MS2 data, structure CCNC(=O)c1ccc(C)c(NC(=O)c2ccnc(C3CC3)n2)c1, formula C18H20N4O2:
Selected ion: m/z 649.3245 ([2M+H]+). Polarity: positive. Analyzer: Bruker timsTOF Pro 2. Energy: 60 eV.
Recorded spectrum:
tall:
280.1086
medium:
307.1556 236.1192 119.0611 325.1664
short:
254.1300 161.1083 133.0769
